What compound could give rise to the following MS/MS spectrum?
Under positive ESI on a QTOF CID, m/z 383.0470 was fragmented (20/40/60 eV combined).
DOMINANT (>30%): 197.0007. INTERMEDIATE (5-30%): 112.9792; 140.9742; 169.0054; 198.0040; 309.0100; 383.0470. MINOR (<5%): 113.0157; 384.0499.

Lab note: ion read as [M+H]+, so M = 383.0470 - 1.0073 = 382.0397 Da.
Elemental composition C16H15ClN2O5S (+1.8 ppm, RDBE 10), picked from 206 formulas within 10 ppm.
Diagnostic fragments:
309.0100 C13H10ClN2O3S+, loss of C3H6O2 (methyl acetate or propionic acid)
197.0007 C9H6ClO3+, loss of C7H10N2O2S
169.0054 C8H6ClO2+, loss of C8H10N2O3S
140.9742 C6H2ClO2+, loss of C10H14N2O3S
112.9792 C5H2ClO+, loss of C11H14N2O4S
The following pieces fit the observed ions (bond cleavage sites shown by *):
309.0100 *Cc1csc(NC(=O)c2cc(Cl)c3c(c2)OCCO3)n1
197.0007 *C(=O)c1cc(Cl)c2c(c1)OCCO2
169.0054 *c1cc(Cl)c2c(c1)OCCO2
Taken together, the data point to CCOC(=O)Cc1csc(NC(=O)c2cc(Cl)c3c(c2)OCCO3)n1 (C16H15ClN2O5S).
